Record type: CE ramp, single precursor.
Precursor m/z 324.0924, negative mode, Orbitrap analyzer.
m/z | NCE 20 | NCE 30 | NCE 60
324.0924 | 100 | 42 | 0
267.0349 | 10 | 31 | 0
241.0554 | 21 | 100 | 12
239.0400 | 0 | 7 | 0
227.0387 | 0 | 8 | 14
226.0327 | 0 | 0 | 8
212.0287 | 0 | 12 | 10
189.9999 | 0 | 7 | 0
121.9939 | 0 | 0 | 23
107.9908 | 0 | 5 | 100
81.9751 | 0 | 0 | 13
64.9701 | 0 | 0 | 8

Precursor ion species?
[M-H]-
Which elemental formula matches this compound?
C16H15N5OS
Annotated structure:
O=C(CNc1nc(-c2ccccn2)nc2sccc12)NC1CC1
